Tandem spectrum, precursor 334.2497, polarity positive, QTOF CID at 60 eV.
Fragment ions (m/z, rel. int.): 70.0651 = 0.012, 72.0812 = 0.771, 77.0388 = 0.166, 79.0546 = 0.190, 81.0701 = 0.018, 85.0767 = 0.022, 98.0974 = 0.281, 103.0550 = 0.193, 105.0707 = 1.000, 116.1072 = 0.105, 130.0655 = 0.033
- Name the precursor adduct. [M+H]+
- what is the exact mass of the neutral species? 333.2416
- Which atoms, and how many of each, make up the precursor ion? C19H32N3O2+
- Top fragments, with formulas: 105.0707 C8H9+; 103.0550 C8H7+; 98.0974 C6H12N+; 79.0546 C6H7+; 72.0812 C4H10N+
- Substructure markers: 77.0388 = phenyl
- Molecular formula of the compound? C19H31N3O2
- Proposed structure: CC1CN(C(C)(C)CNC(=O)NCCc2ccccc2)CC(C)O1
